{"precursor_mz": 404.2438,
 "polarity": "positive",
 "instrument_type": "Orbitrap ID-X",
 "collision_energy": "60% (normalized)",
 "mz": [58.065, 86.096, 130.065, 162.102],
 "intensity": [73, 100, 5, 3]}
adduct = [M+H]+
formula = C24H29N5O
smiles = Cc1nc2cc(NC(=O)CCc3c[nH]c4ccccc34)ccc2n1CCCN(C)C
